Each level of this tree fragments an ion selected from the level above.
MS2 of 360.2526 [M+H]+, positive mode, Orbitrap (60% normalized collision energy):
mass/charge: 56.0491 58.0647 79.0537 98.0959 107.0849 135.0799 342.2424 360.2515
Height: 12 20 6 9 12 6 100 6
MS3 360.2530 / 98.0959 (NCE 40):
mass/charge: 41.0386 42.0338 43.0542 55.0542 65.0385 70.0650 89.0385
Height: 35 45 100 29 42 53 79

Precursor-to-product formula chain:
C22H34NO3+, minus C16H22O3 gives C6H12N+
{"formula": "C22H33NO3", "smiles": "C=C1C2CC3(C1O)C1CC4C5(C)CCC(O)C4(C1N(CC)C5)C3CC2O", "name": "12-epi-Napelline"}
